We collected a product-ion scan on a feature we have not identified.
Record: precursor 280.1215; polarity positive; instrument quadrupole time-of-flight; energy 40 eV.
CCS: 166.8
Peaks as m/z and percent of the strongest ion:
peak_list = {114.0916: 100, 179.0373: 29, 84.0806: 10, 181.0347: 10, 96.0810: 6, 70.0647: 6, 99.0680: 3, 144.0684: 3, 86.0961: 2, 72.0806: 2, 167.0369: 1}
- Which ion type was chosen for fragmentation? [M+H]+
- Identify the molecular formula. C14H18ClN3O
- Putative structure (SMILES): CC1CN(Cc2nc3cc(Cl)ccc3n2C)CCO1
